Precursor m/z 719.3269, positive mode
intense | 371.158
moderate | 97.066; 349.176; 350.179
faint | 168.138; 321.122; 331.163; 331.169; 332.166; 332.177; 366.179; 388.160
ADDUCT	[2M+Na]+
FORMULA	C18H24N2O5
RDBE	8
SMILES	COC(=O)c1ccc(C(=O)N2CC(C)(C)OC3(CCCOC3)C2)nc1
NAME	methyl 6-{2,2-dimethyl-1,8-dioxa-4-azaspiro[5.5]undecane-4-carbonyl}pyridine-3-carboxylate
INSTRUMENT	Bruker timsTOF Pro 2
COLLISION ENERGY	40 eV
CCS	270.3
